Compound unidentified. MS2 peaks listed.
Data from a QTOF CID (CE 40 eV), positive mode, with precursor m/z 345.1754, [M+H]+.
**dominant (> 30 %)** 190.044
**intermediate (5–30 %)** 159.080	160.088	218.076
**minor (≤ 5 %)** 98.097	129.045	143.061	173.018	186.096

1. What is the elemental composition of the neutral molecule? C18H24N4OS
2. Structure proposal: CC(SCc1nc(N)c2ccccc2n1)C(=O)N1CCCCCC1
3. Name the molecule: 2-{[(4-aminoquinazolin-2-yl)methyl]sulfanyl}-1-(azepan-1-yl)propan-1-one
